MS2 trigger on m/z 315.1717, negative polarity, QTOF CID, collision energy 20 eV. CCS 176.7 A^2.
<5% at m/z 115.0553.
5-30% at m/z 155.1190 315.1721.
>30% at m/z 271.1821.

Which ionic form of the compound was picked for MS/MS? [M-H]-. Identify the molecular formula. C18H24N2O3. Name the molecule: 3-[2-(3,3-dimethylpyrrolidin-1-yl)acetamido]-2,3-dihydro-1H-indene-1-carboxylic acid. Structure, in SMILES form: CC1(C)CCN(CC(=O)NC2CC(C(=O)O)c3ccccc32)C1.
